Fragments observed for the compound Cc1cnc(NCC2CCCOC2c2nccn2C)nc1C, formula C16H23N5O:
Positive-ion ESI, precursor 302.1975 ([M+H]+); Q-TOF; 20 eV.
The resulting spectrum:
m/e: 136.0879, 167.1186, 179.1187, 302.1979
relative abundance: 7, 100, 5, 97
